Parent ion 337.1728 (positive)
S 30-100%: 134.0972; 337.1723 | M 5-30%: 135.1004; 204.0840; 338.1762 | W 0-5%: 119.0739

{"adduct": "[M+H]+", "candidate_formulas": "C20H26ClFO (-0.3 ppm), C18H22F2N2O2 (+1.8 ppm), C12H24F4N2O4 (-5.0 ppm); 40 CHNOPSFCl formulas within 10 ppm", "formula": "C18H22F2N2O2", "fragments": "204.0840 C9H12F2NO2+", "groups": "amide; lactam; benzene ring", "smiles": "CCc1ccccc1N1CC(C(=O)N2CC(CC(F)F)C2)CC1=O", "instrument": "Bruker timsTOF Pro 2", "collision_energy": "20 eV", "ccs": "181.3"}
